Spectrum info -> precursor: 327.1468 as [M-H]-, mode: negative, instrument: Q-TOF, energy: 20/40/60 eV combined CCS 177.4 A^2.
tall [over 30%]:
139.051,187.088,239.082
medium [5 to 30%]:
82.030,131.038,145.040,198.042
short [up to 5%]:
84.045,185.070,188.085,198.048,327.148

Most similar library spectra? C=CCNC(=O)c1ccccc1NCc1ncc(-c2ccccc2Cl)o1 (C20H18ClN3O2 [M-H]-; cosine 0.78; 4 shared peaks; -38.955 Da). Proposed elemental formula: C17H20N4O3. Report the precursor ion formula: C17H19N4O3-. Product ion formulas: 187.088 C11H11N2O-, 145.040 C8H5N2O-, 139.051 C6H7N2O2-, 82.030 C4H4NO-. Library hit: N-cyclopropyl-2-{[(1,3-dimethyl-2,6-dioxo-1,2,3,6-tetrahydropyrimidin-4-yl)methyl]amino}benzamide. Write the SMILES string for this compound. Cn1c(CNc2ccccc2C(=O)NC2CC2)cc(=O)n(C)c1=O.
